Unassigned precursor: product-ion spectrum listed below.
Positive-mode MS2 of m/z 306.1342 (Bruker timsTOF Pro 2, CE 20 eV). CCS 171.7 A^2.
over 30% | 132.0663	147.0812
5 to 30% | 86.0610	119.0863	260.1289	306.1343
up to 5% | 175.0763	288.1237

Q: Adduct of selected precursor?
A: [M+H]+
Q: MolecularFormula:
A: C16H19NO5
Q: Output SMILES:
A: Cc1cc2c(cc1C)OC(C(=O)N1CCOCC1C(=O)O)C2
